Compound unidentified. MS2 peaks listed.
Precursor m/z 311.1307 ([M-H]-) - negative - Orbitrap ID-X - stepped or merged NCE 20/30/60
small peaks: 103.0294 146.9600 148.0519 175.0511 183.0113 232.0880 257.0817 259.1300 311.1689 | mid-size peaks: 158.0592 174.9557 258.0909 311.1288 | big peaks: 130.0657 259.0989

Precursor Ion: C17H16FN4O-
Formula: C17H17FN4O
Smiles: COC(C)(CNc1ncnc2ncccc12)c1ccccc1F
